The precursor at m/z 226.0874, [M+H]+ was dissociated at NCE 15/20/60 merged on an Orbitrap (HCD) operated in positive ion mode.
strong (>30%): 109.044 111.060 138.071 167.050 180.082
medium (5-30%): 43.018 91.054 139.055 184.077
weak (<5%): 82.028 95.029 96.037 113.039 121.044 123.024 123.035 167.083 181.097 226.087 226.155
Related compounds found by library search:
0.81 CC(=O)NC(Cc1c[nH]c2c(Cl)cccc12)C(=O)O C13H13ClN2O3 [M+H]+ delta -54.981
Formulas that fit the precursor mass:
C11H12FNO3 (0.0 ppm), C8H17Cl2N3 (+0.8 ppm), C9H14F3NS (+1.0 ppm), C7H11N7S (+2.0 ppm), C6H13ClFN5O (+3.8 ppm); 6 CHNOPSFCl formulas within 5 ppm
Elemental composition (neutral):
C11H12FNO3
Neutral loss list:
CH2O2 (formic acid (or H2O + CO)) to 180.082
Predicted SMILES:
CC(=O)NC(C(=O)O)c1ccc(F)c(C)c1
